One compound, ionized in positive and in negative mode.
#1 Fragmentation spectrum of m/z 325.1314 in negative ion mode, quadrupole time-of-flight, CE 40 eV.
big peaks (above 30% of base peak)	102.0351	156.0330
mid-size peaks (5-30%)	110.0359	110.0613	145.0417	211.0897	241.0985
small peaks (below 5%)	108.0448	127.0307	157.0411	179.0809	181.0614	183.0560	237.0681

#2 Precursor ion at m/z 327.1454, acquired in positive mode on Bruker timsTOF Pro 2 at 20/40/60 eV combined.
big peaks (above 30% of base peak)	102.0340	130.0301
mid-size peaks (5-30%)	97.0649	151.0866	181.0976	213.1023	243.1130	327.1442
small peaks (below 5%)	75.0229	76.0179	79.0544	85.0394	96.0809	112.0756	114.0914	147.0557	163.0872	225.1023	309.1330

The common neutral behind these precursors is 326.1387 from 325.1314 as [M-H]-; 326.1381 from 327.1454 as [M+H]+.
{"formula": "C17H18N4O3", "fragments": "from the [M+H]+ precursor, 243.1130 C14H15N2O2+; 213.1023 C13H13N2O+; 130.0301 C8H4NO+; 102.0340 C7H4N+; 97.0649 C6H9O+", "smiles": "C1CC(C(NC(=O)c2cccc(C#N)c2)c2nc(C)no2)CCO1"}
